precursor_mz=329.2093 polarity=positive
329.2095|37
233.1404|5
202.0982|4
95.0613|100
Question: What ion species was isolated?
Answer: [M+H]+
Question: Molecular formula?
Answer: C17H24N6O
Question: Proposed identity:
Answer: N-methyl-2-{4-[(1-methyl-1H-pyrazol-4-yl)methyl]-1,4-diazepan-1-yl}pyridine-3-carboxamide
Question: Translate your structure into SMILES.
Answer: CNC(=O)c1cccnc1N1CCCN(Cc2cnn(C)c2)CC1
Question: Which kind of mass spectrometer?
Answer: Bruker timsTOF Pro 2
Question: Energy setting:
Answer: stepped 20/40/60 eV
Question: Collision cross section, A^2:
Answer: 177.3
